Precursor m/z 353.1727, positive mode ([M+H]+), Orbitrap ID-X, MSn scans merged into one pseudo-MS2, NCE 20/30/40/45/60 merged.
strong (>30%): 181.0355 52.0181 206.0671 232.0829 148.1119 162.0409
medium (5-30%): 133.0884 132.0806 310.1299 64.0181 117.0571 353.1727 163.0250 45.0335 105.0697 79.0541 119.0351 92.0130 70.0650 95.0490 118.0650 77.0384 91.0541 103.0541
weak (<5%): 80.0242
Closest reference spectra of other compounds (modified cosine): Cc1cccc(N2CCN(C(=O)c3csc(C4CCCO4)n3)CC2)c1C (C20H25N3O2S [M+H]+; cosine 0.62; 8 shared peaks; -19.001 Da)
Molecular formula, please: C18H20N6O2
Suggested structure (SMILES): Cc1cccc(N2CCN(C(=O)c3[nH]nc4c(=O)[nH]cnc34)CC2)c1C
